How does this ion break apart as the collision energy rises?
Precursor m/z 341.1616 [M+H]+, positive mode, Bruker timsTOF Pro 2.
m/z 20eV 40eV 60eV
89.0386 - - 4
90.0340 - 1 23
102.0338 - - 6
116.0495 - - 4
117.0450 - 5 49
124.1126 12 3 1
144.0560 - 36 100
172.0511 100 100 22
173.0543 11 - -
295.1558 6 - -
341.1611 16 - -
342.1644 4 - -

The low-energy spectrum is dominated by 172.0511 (C9H6N3O+), the high-energy spectrum by 144.0560 (C8H6N3+).
- What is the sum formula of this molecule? C18H20N4O3
- Enter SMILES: O=C(O)C1CC2CCCCC2N1C(=O)c1ccc(-c2ncn[nH]2)cc1
